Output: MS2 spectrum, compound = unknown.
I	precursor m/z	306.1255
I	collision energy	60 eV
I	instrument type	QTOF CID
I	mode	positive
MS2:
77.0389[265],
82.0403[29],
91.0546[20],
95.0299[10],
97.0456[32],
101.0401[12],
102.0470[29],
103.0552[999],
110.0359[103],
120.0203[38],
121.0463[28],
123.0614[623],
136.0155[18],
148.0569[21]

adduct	[M+H]+
precursor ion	C15H17FN3O3+
formula	C15H16FN3O3
rdbe	9
groups	ester; amide; benzene ring; pyrazole; aryl fluoride
smiles	CCOC(=O)c1cc(NC(=O)C(C)c2cccc(F)c2)[nH]n1
name	ethyl 5-[2-(3-fluorophenyl)propanamido]-1H-pyrazole-3-carboxylate
